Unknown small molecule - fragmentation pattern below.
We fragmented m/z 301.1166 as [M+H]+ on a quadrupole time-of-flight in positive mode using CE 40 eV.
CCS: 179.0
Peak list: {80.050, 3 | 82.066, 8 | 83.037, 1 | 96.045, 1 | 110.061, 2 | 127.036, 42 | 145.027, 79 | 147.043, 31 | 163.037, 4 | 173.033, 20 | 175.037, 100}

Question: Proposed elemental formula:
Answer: C14H15F3N2O2
Question: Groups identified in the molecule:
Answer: amide; secondary amine; benzene ring; piperidine; pyrrolidine; trifluoromethyl
Question: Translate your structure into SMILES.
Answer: O=C(COc1cccc(C(F)(F)F)c1)NC1C2CNCC21
Question: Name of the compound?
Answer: N-[(1R,5S,6R)-3-azabicyclo[3.1.0]hexan-6-yl]-2-[3-(trifluoromethyl)phenoxy]acetamide
